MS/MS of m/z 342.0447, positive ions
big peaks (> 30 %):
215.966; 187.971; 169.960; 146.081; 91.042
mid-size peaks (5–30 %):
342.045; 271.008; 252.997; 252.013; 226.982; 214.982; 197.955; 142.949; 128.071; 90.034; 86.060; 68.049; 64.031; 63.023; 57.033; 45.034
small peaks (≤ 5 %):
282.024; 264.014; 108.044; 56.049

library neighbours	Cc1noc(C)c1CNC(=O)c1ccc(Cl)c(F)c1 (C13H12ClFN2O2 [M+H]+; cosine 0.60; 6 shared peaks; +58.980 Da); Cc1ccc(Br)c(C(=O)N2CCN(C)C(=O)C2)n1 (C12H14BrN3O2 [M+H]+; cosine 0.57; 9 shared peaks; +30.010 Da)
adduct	[M+H]+
formula	C13H16BrN3O3
fragments	252.997 C10H10BrN2O+, 226.982 C8H8BrN2O+, 214.982 C7H8BrN2O+, 169.960 C6H5BrN+, 128.071 C6H10NO2+, 91.042 C6H5N+, 90.034 C6H4N+, 45.034 C2H5O+
smiles	c1(C(=O)N2CC(NC(=O)COC)C2)nc(C)ccc1Br
name	N-[1-(3-bromo-6-methylpyridine-2-carbonyl)azetidin-3-yl]-2-methoxyacetamide
instrument	Orbitrap ID-X, MSn scans merged into one pseudo-MS2
collision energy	merged NCE 20/30/40/60
